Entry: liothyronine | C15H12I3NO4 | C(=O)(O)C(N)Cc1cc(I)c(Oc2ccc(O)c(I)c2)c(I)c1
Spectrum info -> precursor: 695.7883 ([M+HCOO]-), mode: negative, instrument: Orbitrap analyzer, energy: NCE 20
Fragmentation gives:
- LESS ABUNDANT: 72.0085 [C2H2NO2-] 649.7838 [C15H11I3NO4-]
- ABUNDANT: 126.9043 [I-]
